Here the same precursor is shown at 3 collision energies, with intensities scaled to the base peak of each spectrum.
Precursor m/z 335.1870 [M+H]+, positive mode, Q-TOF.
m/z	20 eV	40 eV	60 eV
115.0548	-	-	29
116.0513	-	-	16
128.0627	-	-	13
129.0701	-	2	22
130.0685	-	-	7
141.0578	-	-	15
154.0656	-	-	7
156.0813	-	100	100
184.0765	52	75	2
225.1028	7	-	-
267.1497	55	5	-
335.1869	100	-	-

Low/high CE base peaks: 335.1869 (C20H23N4O+) / 156.0813 (C11H10N+).
Q: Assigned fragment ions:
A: 267.1497 C17H19N2O+; 184.0765 C12H10NO+; 156.0813 C11H10N+; 141.0578 C10H7N+; 116.0513 C8H6N+
Q: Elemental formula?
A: C20H22N4O
Q: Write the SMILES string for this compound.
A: Cc1ccc2nc(C)cc(C(=O)N3CCCC(n4ccnc4)C3)c2c1
